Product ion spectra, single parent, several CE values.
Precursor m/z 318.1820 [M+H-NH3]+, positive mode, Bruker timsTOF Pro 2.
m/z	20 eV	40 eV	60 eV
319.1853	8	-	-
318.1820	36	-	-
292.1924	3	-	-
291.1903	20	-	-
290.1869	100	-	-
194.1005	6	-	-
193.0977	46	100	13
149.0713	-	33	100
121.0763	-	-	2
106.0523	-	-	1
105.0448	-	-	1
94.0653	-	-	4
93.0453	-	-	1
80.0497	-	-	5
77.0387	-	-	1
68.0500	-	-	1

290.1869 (C16H24N3O2+) dominates at low energy and 149.0713 (C8H9N2O+) at high energy.
fragments	290.1869 C16H24N3O2+, 193.0977 C10H13N2O2+, 149.0713 C8H9N2O+
formula	C17H26N4O3
smiles	CC1Cc2c(C(=O)N(C)C3(C(N)=O)CCCC3)nn(C)c2C(C)O1
name	rac-(5R,7S)-N-(1-carbamoylcyclopentyl)-N,1,5,7-tetramethyl-1H,4H,5H,7H-pyrano[3,4-c]pyrazole-3-carboxamide
